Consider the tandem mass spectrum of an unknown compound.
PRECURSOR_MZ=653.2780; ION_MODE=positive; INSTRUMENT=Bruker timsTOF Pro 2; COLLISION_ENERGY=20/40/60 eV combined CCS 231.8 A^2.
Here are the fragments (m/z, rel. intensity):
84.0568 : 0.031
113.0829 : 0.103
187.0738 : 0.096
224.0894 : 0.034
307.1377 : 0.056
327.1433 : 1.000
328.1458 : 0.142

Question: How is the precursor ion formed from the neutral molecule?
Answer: [2M+H]+
Question: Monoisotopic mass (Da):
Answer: 326.1354
Question: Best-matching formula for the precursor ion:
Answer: C30H35F6N8O2+
Question: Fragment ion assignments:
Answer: 113.0829 C4H9N4+; 84.0568 C3H6N3+
Question: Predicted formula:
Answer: C15H17F3N4O
Question: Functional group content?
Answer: amide; benzene ring; trifluoromethyl
Question: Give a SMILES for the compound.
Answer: Cn1cnnc1CNC(=O)C(C)(C)c1cccc(C(F)(F)F)c1
